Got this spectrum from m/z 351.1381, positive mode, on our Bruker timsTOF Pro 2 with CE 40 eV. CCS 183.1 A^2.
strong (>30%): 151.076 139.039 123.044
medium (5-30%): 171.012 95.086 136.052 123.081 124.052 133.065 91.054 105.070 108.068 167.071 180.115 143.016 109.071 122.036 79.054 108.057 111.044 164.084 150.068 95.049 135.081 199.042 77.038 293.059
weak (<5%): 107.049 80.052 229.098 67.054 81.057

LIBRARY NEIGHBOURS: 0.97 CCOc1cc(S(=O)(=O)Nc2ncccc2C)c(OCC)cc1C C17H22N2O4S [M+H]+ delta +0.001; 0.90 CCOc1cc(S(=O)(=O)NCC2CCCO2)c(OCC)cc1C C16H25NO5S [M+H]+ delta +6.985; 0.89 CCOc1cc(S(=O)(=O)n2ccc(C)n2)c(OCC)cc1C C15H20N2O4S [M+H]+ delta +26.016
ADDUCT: [M+H]+
CANDIDATE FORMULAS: C17H22N2O4S (+2.3 ppm), C15H24F2N2OS2 (+2.9 ppm), C11H23N6O3PS (+5.2 ppm); 82 CHNOPSFCl formulas within 10 ppm
FORMULA: C17H22N2O4S
FRAGMENTS: 151.076 C9H11O2+, 133.065 C9H9O+, 123.081 C8H11O+, 108.068 C6H8N2+, 105.070 C8H9+
SMILES: CCOc1cc(S(=O)(=O)Nc2cccc(C)n2)c(OCC)cc1C
